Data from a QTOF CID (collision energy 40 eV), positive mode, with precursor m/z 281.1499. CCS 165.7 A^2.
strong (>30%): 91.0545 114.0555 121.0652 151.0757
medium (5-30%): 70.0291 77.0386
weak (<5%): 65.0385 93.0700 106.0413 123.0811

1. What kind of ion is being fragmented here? [M+H]+
2. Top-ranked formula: C14H20N2O4
3. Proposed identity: N-[(2,4-dimethoxyphenyl)methyl]morpholine-4-carboxamide
4. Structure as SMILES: COc1ccc(CNC(=O)N2CCOCC2)c(OC)c1
